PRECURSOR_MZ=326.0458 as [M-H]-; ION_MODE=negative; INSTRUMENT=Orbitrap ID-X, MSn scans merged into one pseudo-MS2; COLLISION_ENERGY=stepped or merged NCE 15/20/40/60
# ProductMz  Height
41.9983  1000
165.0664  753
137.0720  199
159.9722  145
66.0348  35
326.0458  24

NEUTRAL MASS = 327.0541
FORMULA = C14H15Cl2N3O2
FRAGMENTS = 165.0664 C8H9N2O2-, 137.0720 C7H9N2O-, 41.9983 CNO-
DIAGNOSTIC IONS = 41.9983 = cyanate
SMILES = Cn1cccc1C(O)CNC(=O)Nc1ccc(Cl)c(Cl)c1
